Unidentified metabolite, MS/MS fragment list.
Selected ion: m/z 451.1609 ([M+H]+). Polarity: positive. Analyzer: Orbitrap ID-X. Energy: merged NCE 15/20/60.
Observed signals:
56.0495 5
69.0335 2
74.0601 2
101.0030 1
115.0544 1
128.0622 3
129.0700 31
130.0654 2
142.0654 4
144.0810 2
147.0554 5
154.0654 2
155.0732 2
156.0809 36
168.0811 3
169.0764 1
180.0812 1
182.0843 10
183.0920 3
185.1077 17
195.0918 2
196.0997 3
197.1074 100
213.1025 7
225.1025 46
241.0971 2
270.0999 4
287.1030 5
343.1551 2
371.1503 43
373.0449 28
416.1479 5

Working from [M+H]+: M = 451.1609 - 1.0073 = 450.1536 Da.
We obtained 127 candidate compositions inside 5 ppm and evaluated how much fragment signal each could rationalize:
C13H20F2N10O6 +0.2 ppm, 92%
C23H22N4O6 -0.7 ppm, 92%
C18H23ClN8O4 +1.2 ppm, 92%
Tied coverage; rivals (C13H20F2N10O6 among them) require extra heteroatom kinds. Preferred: C23H22N4O6, -0.7 ppm, RDBE 15.
Explaining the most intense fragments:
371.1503 C22H19N4O2+, loss of CH4O4
287.1030 C15H15N2O4+, loss of C8H8N2O2
225.1025 C14H13N2O+, loss of C9H10N2O5
213.1025 C13H13N2O+, loss of C10H10N2O5
197.1074 C13H13N2+, loss of C10H10N2O6
185.1077 C12H13N2+, loss of C11H10N2O6
182.0843 C12H10N2+, loss of C11H13N2O6
156.0809 C11H10N+, loss of C12H13N3O6
56.0495 C3H6N+, loss of C20H17N3O6
The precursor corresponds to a C23H22N4O6 species with structure CC1(C)C(=O)N2c3ccccc3C(O)(CC(C(=O)O)n3cnc4ccccc4c3=O)C2N1O.
